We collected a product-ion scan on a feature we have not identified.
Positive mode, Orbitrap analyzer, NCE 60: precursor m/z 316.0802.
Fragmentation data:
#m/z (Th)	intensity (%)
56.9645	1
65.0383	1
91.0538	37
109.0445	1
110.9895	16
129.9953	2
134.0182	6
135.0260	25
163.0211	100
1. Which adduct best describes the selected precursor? [M+H]+
2. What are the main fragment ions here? 163.0211 C9H7OS+; 135.0260 C8H7S+; 134.0182 C8H6S+; 91.0538 C7H7+
3. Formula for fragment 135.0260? C8H7S+
4. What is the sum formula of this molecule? C17H14FNO2S
5. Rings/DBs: 11
6. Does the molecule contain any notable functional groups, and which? amide; benzene ring; furan; thiophene; aryl fluoride
7. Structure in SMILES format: O=C(Cc1ccc(F)cc1)NCc1ccc(-c2cccs2)o1
